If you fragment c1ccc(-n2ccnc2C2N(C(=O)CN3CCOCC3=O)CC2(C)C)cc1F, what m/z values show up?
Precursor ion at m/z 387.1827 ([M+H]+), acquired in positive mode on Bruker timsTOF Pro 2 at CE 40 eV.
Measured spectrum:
data <- data.frame(mz = c(217.114, 114.055, 142.050, 86.060, 229.114),
  intensity = c(100, 14, 7, 6, 3),
  ann = c("C13H14FN2+", "C5H8NO2+", "C6H8NO3+", "C4H8NO+", "C14H14FN2+"))
